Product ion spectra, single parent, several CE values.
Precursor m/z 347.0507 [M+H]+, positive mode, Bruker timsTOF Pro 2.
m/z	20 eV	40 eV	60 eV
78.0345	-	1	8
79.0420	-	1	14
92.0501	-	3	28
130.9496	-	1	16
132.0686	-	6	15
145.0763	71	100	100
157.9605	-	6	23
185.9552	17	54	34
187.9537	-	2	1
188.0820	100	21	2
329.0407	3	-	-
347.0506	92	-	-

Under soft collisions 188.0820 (C10H10N3O+) leads; under hard collisions 145.0763 (C9H9N2+) leads.
- Annotate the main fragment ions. 188.0820 C10H10N3O+; 185.9552 C6H5BrNO+; 157.9605 C5H5BrN+; 145.0763 C9H9N2+; 132.0686 C8H8N2+; 92.0501 C6H6N+; 79.0420 C5H5N+
- Molecular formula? C15H15BrN4O
- Assigned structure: Cn1cc(Br)cc1C(=O)NCCc1nc2ccccc2[nH]1
